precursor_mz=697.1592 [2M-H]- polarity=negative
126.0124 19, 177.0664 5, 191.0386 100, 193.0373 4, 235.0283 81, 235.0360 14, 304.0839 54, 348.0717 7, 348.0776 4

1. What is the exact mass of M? 349.0829
2. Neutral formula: C16H16ClN3O4
3. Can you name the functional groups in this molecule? carboxylic acid; amide; benzene ring; morpholine; pyrazole; aryl chloride
4. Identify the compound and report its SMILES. Cc1c(C(=O)N2CCOCC2C(=O)O)cnn1-c1cccc(Cl)c1
5. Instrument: Bruker timsTOF Pro 2
6. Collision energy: 60 eV
7. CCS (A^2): 246.9
